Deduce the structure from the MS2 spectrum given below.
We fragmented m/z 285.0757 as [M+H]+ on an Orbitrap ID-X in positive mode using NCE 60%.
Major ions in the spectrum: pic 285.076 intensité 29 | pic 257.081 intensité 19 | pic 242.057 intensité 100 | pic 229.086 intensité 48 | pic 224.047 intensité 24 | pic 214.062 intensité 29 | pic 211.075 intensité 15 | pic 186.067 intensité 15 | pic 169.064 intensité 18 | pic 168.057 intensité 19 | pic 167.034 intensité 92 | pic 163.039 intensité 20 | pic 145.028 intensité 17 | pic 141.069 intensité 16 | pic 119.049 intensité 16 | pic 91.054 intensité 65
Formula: C16H12O5
Smiles: COc1cc(O)c2c(=O)c(-c3ccc(O)cc3)coc2c1
Name: Prunetin
Reported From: Pterocarpus angolensis, Trifolium pratense and 20 more
